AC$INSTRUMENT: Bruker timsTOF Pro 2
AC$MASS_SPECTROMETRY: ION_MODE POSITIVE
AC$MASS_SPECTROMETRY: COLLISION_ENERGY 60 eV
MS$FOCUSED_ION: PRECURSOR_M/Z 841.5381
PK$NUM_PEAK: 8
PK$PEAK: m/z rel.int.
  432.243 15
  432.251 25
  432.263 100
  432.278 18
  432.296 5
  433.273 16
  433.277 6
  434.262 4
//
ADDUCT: [2M+Na]+
FORMULA: C25H35N3O2
FRAGMENTS: 432.263 C25H35N3NaO2+
